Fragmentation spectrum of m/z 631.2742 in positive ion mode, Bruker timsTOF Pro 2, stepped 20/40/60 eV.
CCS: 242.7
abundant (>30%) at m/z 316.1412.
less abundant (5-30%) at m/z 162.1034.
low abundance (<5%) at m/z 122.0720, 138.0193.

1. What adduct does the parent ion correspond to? [2M+H]+
2. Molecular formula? C15H17N5O3
3. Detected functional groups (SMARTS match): amide; furan
4. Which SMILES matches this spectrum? NC(=O)c1ccc(C(=O)NCc2nnc(C3CC3)n2C2CC2)o1
